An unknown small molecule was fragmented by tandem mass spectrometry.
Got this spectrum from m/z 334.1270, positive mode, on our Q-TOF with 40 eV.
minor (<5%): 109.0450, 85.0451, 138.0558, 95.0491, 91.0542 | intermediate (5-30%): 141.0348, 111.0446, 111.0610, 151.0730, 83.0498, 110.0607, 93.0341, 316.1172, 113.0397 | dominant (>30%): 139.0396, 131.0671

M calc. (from [M+H]+): 334.1270 - 1.0073 = 333.1197 Da
Of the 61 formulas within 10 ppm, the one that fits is C15H18F3NO4 (+2.8 ppm, RDBE 6).
Reading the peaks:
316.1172 C15H17F3NO3+, loss of water (H2O)
151.0730 C7H10F3+, loss of C8H9NO4
131.0671 C7H9F2+, loss of C8H10FNO4
111.0610 C7H8F+, loss of C8H11F2NO4
111.0446 C6H7O2+, loss of C9H12F3NO2
109.0450 C7H6F+, loss of C8H13F2NO4
83.0498 C5H7O+, loss of C10H12F3NO3
Structural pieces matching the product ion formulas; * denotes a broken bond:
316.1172 *C(=O)c1oc(CNC(=O)C2CCCC(C(F)(F)F)C2)cc1C
151.0730 *C1CCCC(C(F)(F)F)C1
111.0446 *C(=O)c1oc(*)cc1C
These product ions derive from O=C(O)c1oc(CNC(=O)C2CCCC(C(F)(F)F)C2)cc1C, molecular formula C15H18F3NO4.
